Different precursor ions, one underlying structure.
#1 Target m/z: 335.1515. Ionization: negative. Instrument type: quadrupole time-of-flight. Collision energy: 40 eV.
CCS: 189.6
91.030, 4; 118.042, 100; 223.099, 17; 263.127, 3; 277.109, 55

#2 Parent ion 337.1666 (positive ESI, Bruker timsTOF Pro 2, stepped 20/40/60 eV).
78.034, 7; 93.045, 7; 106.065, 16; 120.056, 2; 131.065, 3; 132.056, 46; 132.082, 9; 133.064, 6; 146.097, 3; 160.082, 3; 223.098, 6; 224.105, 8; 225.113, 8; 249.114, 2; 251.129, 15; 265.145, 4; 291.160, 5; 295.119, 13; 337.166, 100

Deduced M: 336.1588 from 335.1515 as [M-H]-, 336.1593 from 337.1666 as [M+H]+.
Formula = C19H20N4O2
Fragments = from the [M+H]+ precursor, 295.119 C16H15N4O2+, 251.129 C15H15N4+, 132.082 C9H10N+, 132.056 C7H6N3+, 106.065 C7H8N+
Smiles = C=CCOC(C)C(=O)Nc1ccc(Cc2nnc3ccccn23)cc1
